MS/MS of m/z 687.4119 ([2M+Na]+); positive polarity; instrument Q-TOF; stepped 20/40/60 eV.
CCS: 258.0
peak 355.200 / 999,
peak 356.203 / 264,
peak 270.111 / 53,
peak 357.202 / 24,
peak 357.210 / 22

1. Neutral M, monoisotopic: 332.2100
2. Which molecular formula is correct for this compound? C19H28N2O3
3. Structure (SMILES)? Cc1ccc(CNC(=O)N(C)C2CCC2)c(OCC2CCOC2)c1
